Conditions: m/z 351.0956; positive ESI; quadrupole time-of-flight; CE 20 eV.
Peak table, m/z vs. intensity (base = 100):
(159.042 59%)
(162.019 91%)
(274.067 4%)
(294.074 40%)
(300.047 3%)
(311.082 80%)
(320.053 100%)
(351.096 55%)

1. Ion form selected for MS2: [M+H]+
2. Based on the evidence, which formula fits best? C17H13F3N2O3
3. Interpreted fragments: 320.053 C16H9F3NO3+, 311.082 C17H12FN2O3+, 300.047 C16H8F2NO3+, 162.019 C8H4NO3+, 159.042 C8H6F3+
4. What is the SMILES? CN(Cc1cccc(C(F)(F)F)c1)C(=O)c1ncoc1-c1ccco1
5. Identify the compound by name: 5-(furan-2-yl)-N-methyl-N-{[3-(trifluoromethyl)phenyl]methyl}-1,3-oxazole-4-carboxamide
